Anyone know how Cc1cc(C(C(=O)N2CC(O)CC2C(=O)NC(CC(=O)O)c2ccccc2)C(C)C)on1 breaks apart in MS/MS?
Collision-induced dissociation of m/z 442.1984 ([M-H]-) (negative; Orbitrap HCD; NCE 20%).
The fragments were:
277.1183[100.0]; 442.1965[62.0]; 155.0461[5.9]
